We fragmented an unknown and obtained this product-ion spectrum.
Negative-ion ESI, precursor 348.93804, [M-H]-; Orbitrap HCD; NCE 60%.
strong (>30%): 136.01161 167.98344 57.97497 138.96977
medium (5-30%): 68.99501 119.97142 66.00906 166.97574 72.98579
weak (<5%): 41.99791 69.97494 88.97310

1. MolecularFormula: C10H6BrF3N4S
2. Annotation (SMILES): FC(F)(F)c1nnc2n1NC(c1ccc(Br)cc1)S2
